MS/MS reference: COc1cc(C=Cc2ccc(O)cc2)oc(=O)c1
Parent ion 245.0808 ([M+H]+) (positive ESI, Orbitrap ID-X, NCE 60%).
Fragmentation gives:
68.9968 431
91.0539 581 C7H7+
115.0540 295
119.0489 999 C8H7O+
128.0618 482
129.0697 205
139.0541 390
145.0647 156
147.0439 714
156.0569 149
157.0647 593
184.0522 219 C12H8O2+
